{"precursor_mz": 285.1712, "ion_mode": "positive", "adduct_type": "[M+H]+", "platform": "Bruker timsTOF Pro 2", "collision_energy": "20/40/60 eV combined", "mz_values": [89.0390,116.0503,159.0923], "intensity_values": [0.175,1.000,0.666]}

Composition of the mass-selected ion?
C16H21N4O+
Propose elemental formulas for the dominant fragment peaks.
159.0923 C10H11N2+, 116.0503 C8H6N+, 89.0390 C7H5+
Formula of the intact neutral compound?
C16H20N4O
functional_groups:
tertiary amine, nitrile, benzene ring
What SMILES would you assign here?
CN(Cc1ccc(C#N)cc1)Cc1nnc(C(C)(C)C)o1
Any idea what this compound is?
4-({[(5-tert-butyl-1,3,4-oxadiazol-2-yl)methyl](methyl)amino}methyl)benzonitrile
